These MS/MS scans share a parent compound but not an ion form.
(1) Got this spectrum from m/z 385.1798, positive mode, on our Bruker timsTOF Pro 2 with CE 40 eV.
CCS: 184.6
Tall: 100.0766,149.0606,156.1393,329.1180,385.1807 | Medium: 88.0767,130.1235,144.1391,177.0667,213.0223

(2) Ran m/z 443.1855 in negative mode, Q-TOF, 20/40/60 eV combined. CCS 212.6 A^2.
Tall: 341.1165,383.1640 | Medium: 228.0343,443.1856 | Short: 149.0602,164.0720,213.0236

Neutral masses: 384.1725 from 385.1798 as [M+H]+, 384.1716 from 443.1855 as [M+CH3COO]-.
formula	C18H28N2O5S
fragments	from the [M+CH3COO]- precursor, 383.1640 C18H27N2O5S-, 341.1165 C15H21N2O5S-, 228.0343 C9H10NO4S-, 213.0236 C9H9O4S-, 149.0602 C9H9O2-
smiles	COC(=O)c1ccc(C)c(S(=O)(=O)NCC2CN(CC(C)C)CCO2)c1
